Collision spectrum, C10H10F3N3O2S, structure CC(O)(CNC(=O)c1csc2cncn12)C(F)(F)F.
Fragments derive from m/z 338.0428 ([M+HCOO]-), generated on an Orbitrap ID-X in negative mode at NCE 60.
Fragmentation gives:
41.9981,24% (CNO-)
57.9752,14%
68.9951,25% (CF3-)
70.0293,15% (C3H4NO-)
95.9908,8%
98.0242,24% (C4H4NO2-)
123.0016,100%
